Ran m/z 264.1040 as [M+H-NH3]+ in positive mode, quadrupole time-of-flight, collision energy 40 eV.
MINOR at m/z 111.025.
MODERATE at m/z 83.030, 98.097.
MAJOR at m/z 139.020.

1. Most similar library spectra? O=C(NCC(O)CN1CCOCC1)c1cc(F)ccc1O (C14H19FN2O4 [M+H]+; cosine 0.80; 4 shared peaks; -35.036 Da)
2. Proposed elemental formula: C14H17FN2O3
3. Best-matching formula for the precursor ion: C14H15FNO3+
4. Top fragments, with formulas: 139.020 C7H4FO2+; 98.097 C6H12N+; 83.030 C5H4F+
5. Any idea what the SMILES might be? NC(=O)CN(C(=O)c1c(O)cccc1F)C1CCCC1
